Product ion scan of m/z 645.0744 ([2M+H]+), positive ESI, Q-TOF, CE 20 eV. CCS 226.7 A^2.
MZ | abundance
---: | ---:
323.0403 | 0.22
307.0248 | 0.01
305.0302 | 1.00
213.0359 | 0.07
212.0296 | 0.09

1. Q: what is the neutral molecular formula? C15H14O4S2
2. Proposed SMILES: c1ccc(C(=O)O)c(Sc2ccc(S(=O)(=O)CC)cc2)c1
3. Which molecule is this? 2-{[4-(ethanesulfonyl)phenyl]sulfanyl}benzoic acid
